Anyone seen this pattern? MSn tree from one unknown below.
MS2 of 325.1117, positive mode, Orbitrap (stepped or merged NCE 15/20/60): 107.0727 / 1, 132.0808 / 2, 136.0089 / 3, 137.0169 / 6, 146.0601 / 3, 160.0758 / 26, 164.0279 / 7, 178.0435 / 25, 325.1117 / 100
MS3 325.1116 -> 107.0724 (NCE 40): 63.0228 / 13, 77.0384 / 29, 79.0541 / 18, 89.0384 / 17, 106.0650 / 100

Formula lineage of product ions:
C17H17N4OS+ -(C10H8N3OS)-> C7H9N+
Adduct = [M+H]+
Formula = C17H16N4OS
Smiles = O=c1cccc2n1CC1CC2CN(c2nc3cnccc3s2)C1
